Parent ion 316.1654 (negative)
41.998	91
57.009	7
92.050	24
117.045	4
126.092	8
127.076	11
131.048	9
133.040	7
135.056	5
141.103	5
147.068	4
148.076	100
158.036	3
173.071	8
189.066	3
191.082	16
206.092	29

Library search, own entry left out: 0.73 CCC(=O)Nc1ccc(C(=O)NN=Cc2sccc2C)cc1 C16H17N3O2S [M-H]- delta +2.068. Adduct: [M-H]-. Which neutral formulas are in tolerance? C14H27ClF3NO (-2.1 ppm), C15H22F3N3O (+3.7 ppm), C17H23N3O3 (-4.0 ppm); 13 CHNOPSFCl formulas within 5 ppm. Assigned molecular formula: C17H23N3O3. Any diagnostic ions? 41.998 = cyanate. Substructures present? amide; benzene ring. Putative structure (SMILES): CCC(=O)Nc1ccc(C(=O)NNC(=O)C2CCCCC2)cc1. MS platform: Orbitrap ID-X. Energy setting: NCE 60%.
